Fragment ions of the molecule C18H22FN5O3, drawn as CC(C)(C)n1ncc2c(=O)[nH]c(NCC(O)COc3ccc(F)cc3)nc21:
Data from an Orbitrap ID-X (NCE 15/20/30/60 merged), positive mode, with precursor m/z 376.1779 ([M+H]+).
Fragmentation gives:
103.054=15%
123.061=11%
135.030=52%
153.041=10%
164.057=30%
165.065=21%
176.057=28%
190.072=26%
192.088=11%
208.083=9%
320.115=100%
376.178=67%
